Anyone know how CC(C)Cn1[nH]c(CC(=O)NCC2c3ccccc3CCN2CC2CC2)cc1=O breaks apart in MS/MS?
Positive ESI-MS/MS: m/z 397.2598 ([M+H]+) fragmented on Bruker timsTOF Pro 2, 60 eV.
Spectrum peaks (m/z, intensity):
strong (>30%): 146.0966 132.0807 129.0705 125.0345 117.0701 97.0400
medium (5-30%): 181.0962 145.0859 137.0290 131.0744 127.0539 111.0535
CCS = 198.5
